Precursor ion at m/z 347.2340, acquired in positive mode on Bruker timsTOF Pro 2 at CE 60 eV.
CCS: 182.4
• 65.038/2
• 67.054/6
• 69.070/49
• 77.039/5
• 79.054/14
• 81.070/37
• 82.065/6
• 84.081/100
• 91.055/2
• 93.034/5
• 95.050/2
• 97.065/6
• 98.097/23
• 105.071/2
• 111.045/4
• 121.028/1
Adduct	[M+H]+
Neutral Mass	346.2256
Candidate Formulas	C13H30N8OS (+1.1 ppm), C20H30N2O3 (+3.1 ppm), C17H34N2O3S (-6.6 ppm), C15H30F4N2O2 (+6.9 ppm), C13H27FN8O2 (+7.6 ppm); 19 CHNOPSFCl formulas within 10 ppm
Formula	C20H30N2O3
Precursor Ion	C20H31N2O3+
Fragments	98.097 C6H12N+, 84.081 C5H10N+, 81.070 C6H9+, 79.054 C6H7+, 69.070 C5H9+
Groups	amide, primary amine, benzene ring, piperidine
Smiles	CCOc1ccccc1OC1CCN(C(=O)C2(CN)CCCC2)CC1
